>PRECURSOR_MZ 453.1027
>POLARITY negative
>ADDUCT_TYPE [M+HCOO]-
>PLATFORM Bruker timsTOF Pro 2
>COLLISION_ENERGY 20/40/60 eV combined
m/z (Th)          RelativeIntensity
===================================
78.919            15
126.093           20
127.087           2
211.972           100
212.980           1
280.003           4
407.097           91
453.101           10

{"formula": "C19H25BrN2O3", "smiles": "CC(CC(=O)N1CCOc2c(Br)cccc21)NC(=O)C1CCCCC1"}
